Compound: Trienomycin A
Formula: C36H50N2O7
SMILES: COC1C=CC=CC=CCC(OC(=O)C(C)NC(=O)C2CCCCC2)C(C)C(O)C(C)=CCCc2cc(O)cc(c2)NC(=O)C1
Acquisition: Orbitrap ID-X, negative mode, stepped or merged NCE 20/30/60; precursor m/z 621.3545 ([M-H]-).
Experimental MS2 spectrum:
S, 30-100%: 198.1131 [C10H16NO3-], 88.0401 [C3H6NO2-] | M, 5-30%: 382.2023, 350.1757, 230.0818, 180.1028 [C10H14NO2-], 172.0401, 146.0608 [C9H8NO-], 119.0864 | W, 0-5%: 440.2442 [C26H34NO5-], 408.2169 [C25H30NO4-]
